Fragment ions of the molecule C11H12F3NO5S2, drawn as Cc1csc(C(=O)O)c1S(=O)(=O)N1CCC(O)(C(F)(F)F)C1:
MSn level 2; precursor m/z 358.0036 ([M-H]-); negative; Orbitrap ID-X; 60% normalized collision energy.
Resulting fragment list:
97.0112 -- 100 = C5H5S-
160.9731 -- 20
68.9953 -- 20 = CF3-
56.9800 -- 4
82.0293 -- 4 = C4H4NO-
70.9956 -- 2
